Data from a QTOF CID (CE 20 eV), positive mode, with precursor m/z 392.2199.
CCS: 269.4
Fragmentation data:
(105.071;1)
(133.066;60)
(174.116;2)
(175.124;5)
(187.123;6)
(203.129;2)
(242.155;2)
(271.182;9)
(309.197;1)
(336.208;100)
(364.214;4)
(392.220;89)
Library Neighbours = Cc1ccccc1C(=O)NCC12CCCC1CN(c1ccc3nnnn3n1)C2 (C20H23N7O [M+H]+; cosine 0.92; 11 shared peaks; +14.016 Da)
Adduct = [M+H]+
Formula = C21H25N7O
Fragments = 271.182 C17H23N2O+, 133.066 C9H9O+
Smiles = Cc1ccc(C(=O)NCC23CCCC2CN(c2ccc4nnnn4n2)C3)c(C)c1
